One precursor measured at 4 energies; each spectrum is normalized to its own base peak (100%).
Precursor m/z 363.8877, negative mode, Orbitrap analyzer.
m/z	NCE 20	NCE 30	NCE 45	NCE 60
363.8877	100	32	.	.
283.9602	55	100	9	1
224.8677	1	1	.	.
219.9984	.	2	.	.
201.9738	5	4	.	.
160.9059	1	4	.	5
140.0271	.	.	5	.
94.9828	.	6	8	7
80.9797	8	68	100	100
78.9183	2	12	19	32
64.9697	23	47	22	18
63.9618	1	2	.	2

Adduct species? [M-H]-. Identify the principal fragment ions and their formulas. 283.9602 C11H7ClNO2S2-; 78.9183 Br-; 64.9697 HO2S-. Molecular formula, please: C11H9BrClNO2S2. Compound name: 5-bromo-N-(4-chlorobenzyl)-2-thiophenesulfonamide. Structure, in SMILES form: O=S(=O)(NCc1ccc(Cl)cc1)c1ccc(Br)s1.
